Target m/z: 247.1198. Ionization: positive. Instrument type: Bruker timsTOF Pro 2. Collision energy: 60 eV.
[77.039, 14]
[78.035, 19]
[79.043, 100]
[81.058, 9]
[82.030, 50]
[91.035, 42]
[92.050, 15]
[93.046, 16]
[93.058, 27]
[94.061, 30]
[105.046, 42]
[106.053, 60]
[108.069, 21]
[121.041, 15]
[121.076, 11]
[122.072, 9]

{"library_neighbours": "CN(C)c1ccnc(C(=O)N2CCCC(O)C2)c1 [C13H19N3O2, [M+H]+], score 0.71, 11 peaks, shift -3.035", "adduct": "[M+H]+", "formula": "C12H14N4O2", "fragments": "108.069 C6H8N2+; 106.053 C6H6N2+; 105.046 C6H5N2+; 82.030 C4H4NO+; 79.043 C5H5N+", "smiles": "c1(C(=O)Nc2cccc(N(C)C)n2)cc(C)no1"}
